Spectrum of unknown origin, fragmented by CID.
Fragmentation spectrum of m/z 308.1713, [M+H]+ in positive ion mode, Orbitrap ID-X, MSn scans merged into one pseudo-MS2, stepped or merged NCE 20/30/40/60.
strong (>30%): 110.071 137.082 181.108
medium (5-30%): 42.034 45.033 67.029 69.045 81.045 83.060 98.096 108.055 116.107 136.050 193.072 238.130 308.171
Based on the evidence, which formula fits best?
C14H21N5O3
Structure, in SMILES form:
CCCC(=O)NCC(=O)Nc1cnc(N2CCOCC2)nc1
